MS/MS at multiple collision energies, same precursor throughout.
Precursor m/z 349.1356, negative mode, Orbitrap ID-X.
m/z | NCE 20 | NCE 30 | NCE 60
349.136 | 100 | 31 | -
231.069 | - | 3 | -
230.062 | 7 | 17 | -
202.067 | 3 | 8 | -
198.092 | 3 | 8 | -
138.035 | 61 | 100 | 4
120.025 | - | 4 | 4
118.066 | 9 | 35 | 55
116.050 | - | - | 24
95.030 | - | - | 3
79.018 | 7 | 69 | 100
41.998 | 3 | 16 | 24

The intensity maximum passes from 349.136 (C21H18FN2O2-) at low energy to 79.018 (C5H3O-) at high energy.
{"adduct": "[M-H]-", "fragments": "230.062 C13H9FNO2-; 118.066 C8H8N-; 116.050 C8H6N-; 79.018 C5H3O-; 41.998 CNO-", "formula": "C21H19FN2O2", "smiles": "O=C(NCC(c1ccco1)N1CCc2ccccc21)c1cccc(F)c1"}
